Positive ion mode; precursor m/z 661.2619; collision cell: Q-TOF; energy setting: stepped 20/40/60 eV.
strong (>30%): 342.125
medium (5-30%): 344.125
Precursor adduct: [2M+Na]+. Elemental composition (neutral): C16H21N3O2S. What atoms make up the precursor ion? C32H42N6NaO4S2+.
